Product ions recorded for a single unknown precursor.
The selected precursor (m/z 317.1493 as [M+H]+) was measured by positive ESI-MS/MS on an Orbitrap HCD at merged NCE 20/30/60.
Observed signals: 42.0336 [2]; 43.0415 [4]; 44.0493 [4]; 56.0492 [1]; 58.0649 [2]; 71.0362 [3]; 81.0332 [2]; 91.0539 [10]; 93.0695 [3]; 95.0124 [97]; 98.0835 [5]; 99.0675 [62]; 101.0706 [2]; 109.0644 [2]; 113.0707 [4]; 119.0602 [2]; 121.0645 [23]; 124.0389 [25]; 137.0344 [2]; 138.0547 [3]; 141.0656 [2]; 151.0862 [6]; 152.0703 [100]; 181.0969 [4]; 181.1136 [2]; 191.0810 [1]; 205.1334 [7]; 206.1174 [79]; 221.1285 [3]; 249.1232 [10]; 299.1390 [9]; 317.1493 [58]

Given [M+H]+, one obtains M = 317.1493 - 1.0073 = 316.1420 Da.
A 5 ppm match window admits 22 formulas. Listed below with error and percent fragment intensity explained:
C17H20N2O4 -0.9 ppm, 100%
C11H21N6O3P +2.4 ppm, 98%
C10H20N8O2S -3.1 ppm, 98%
C10H17FN8O3 +4.0 ppm, 98%
Fragment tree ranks C17H20N2O4 first (-0.9 ppm, RDBE 9).
The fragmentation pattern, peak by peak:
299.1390 C17H19N2O3+, loss of water (H2O)
249.1232 C13H17N2O3+, loss of C4H4O
206.1174 C12H16NO2+, loss of C5H5NO2
152.0703 C8H10NO2+, loss of C9H11NO2
124.0389 C6H6NO2+, loss of C11H15NO2
121.0645 C8H9O+, loss of C9H12N2O3
99.0675 C5H9NO+, loss of C12H12NO3
95.0124 C5H3O2+, loss of C12H18N2O2
91.0539 C7H7+, loss of C10H14N2O4
Interpreted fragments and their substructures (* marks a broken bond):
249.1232 *C(=O)NCCCNC(=O)COc1ccccc1C
206.1174 *CCCNC(=O)COc1ccccc1C
152.0703 *CCCNC(=O)c1ccco1
124.0389 *CNC(=O)c1ccco1
In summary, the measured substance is Cc1ccccc1OCC(=O)NCCCNC(=O)c1ccco1, of composition C17H20N2O4.
